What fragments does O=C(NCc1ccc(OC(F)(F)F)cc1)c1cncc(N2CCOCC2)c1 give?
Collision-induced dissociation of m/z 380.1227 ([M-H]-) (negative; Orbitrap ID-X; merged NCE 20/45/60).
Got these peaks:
small [<5%]: m/z 216.028 155.028 135.006
medium [5-30%]: m/z 163.087 84.990
large [>30%]: m/z 380.123 94.029
